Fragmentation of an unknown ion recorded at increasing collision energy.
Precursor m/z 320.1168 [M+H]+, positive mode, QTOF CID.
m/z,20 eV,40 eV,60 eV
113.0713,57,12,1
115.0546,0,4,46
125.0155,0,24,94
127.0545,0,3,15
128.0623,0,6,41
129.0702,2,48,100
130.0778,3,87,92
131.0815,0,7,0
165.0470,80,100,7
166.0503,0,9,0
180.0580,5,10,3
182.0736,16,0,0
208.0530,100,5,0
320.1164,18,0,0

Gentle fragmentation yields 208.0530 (C11H11ClNO+) as the main ion, while stronger fragmentation makes 129.0702 (C10H9+) the main ion.
FRAGMENTS: 208.0530 C11H11ClNO+, 182.0736 C10H13ClN+, 180.0580 C10H11ClN+, 165.0470 C10H10Cl+, 130.0778 C10H10+, 129.0702 C10H9+, 128.0623 C10H8+, 127.0545 C10H7+
FORMULA: C16H18ClN3O2
SMILES: o1nc(CNC(=O)N2CCCC2c2cccc(Cl)c2)cc1C
